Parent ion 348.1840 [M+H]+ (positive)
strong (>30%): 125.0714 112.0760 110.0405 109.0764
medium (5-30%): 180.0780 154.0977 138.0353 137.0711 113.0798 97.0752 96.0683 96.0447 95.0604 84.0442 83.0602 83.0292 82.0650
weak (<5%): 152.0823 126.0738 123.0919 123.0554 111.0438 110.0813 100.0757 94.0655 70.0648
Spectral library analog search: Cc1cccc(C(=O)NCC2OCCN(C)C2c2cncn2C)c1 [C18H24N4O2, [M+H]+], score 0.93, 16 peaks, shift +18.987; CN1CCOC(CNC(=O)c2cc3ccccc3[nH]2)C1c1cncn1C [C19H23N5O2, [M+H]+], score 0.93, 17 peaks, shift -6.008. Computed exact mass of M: 347.1758. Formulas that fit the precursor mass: C17H22FN5O2 (+2.8 ppm), C13H27F2NO7 (+3.4 ppm), C12H22F5N5O (+6.5 ppm), C19H25NO5 (+9.9 ppm); 39 CHNOPSFCl formulas within 10 ppm. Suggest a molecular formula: C17H22FN5O2. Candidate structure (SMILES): CN1CCOC(CNC(=O)Cc2ncccc2F)C1c1cncn1C. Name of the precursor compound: 2-(3-fluoropyridin-2-yl)-N-{[(2S,3S)-4-methyl-3-(1-methyl-1H-imidazol-5-yl)morpholin-2-yl]methyl}acetamide. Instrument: Bruker timsTOF Pro 2. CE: 60 eV. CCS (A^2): 175.3.
